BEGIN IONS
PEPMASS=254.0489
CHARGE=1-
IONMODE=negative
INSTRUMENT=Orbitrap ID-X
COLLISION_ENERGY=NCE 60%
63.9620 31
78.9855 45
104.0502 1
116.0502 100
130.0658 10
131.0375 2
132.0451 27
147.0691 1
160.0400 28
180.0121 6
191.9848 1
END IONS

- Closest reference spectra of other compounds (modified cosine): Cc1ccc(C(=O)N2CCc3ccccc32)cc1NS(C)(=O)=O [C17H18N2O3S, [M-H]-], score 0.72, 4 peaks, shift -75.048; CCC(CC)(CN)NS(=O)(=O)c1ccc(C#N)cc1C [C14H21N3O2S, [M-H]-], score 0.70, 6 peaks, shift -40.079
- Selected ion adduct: [M-H]-
- Possible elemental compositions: C11H13NO4S (-1.4 ppm), C6H14ClN5O2S (+2.0 ppm), C12H14FNS2 (+3.9 ppm), C10H11FN3O2P (-4.4 ppm); 9 CHNOPSFCl formulas within 5 ppm
- Provide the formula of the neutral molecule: C11H13NO4S
- Which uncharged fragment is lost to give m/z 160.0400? C2H6O2S
- In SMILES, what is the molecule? C1(C)Cc2cc(C(=O)O)ccc2N1S(C)(=O)=O
